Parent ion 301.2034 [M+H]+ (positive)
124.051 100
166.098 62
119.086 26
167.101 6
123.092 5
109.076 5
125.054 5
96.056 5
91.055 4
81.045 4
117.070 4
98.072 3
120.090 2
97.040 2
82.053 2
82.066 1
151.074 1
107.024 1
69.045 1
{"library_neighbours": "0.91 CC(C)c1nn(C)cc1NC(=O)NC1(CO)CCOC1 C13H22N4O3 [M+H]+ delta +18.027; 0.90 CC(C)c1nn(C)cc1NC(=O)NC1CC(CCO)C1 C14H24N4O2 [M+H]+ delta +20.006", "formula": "C17H24N4O", "fragments": "166.098 C8H12N3O+, 124.051 C5H6N3O+, 123.092 C7H11N2+, 119.086 C9H11+, 109.076 C6H9N2+", "smiles": "Cc1ccccc1CCNC(=O)Nc1cn(C)nc1C(C)C", "instrument": "Bruker timsTOF Pro 2", "collision_energy": "40 eV"}
